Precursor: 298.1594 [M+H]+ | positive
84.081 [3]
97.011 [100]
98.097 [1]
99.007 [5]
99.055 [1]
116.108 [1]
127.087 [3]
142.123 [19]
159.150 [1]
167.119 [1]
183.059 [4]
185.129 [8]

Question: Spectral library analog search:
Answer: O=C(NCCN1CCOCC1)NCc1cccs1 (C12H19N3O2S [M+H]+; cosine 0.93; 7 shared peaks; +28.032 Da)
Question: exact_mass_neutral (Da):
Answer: 297.1511
Question: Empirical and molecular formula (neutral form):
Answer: C14H23N3O2S
Question: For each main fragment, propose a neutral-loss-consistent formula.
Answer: 185.129 C9H17N2O2+, 183.059 C8H11N2OS+, 142.123 C8H16NO+, 127.087 C6H11N2O+, 97.011 C5H5S+, 84.081 C5H10N+
Question: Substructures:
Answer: tertiary amine; urea; morpholine; thiophene
Question: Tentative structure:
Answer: CC1CN(CCNC(=O)NCc2cccs2)CC(C)O1
Question: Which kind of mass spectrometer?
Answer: Bruker timsTOF Pro 2
Question: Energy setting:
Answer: 40 eV
Question: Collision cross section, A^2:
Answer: 169.9
